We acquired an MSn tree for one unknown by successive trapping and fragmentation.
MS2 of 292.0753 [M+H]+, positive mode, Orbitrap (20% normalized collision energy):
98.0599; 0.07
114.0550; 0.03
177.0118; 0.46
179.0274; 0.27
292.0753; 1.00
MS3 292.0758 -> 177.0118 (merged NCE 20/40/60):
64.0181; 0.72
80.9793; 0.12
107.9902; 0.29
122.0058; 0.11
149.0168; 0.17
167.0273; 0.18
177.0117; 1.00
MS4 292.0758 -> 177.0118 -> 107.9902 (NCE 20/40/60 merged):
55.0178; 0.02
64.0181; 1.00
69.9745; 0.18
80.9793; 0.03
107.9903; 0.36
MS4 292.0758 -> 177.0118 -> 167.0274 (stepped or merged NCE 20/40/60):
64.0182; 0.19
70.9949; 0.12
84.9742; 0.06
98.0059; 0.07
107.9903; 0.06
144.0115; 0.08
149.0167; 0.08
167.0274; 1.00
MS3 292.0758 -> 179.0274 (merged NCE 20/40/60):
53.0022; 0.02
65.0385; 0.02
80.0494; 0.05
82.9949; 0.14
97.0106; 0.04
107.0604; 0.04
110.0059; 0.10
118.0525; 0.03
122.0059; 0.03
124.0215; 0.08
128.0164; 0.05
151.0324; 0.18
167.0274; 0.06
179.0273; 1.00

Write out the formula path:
C13H14N3O3S+ -(C5H9NO2)-> C8H5N2OS+
C13H14N3O3S+ -(C5H7NO2)-> C8H7N2OS+
- Which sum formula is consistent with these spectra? C13H13N3O3S
- Identify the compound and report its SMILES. Cc1nsc2ncc(C(=O)N3CCC(C(=O)O)C3)cc12
